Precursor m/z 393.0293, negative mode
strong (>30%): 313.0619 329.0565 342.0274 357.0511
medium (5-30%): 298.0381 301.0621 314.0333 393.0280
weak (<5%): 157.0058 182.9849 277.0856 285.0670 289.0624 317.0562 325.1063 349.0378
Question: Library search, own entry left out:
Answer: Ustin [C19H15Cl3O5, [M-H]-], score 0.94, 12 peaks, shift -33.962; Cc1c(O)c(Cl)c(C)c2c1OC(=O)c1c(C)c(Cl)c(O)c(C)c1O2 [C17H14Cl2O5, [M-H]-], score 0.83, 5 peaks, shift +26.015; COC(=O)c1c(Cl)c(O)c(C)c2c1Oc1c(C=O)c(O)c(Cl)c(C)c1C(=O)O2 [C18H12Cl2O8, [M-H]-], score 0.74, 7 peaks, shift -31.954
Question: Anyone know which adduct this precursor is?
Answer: [M-H]-
Question: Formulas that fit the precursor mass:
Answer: C21H15ClN2S2 (+0.1 ppm), C12H17F3O7S2 (-0.5 ppm), C19H16Cl2O5 (-2.3 ppm), C12H15ClF4N2O4S (-2.9 ppm), C11H7F5N8OS (-4.5 ppm); 121 CHNOPSFCl formulas within 5 ppm
Question: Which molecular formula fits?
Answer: C19H16Cl2O5
Question: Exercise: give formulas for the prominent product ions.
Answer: 357.0511 C19H14ClO5-, 342.0274 C18H11ClO5-, 329.0565 C18H14ClO4-, 314.0333 C17H11ClO4-, 313.0619 C18H14ClO3-, 301.0621 C17H14ClO3-, 298.0381 C17H11ClO3-, 157.0058 C7H6ClO2-
Question: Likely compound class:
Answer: Depsides and depsidones
Question: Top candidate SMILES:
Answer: CC=C(C)c1c(Cl)c(O)c(C)c2c1Oc1cc(O)c(Cl)c(C)c1C(=O)O2
Question: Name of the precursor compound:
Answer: Ustin II
Question: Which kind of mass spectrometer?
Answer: Orbitrap ID-X
Question: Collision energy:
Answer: NCE 30%
